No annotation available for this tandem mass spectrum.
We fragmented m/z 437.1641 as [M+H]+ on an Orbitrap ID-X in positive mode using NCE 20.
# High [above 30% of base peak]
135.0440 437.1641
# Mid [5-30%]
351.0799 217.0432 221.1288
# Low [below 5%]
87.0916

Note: [M+H]+ assumed; M = 437.1641 - 1.0073 = 436.1568 Da.
106 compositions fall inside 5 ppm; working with C23H24N4O3S (-0.2 ppm; RDBE 14).
My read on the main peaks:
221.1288 C12H17N2O2+, loss of C11H8N2OS
217.0432 C11H9N2OS+, loss of C12H16N2O2
135.0440 C8H7O2+, loss of C15H18N4OS; methylenedioxybenzyl or methoxybenzoyl
Assign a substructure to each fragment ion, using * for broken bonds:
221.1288 *N1CCN(Cc2ccc3c(c2)OCO3)CC1
217.0432 *C(=O)Cc1csc(Nc2ccccc2)n1
135.0440 *Cc1ccc2c(c1)OCO2
Formula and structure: C23H24N4O3S; c1cc2c(cc1CN1CCN(C(=O)Cc3csc(Nc4ccccc4)n3)CC1)OCO2
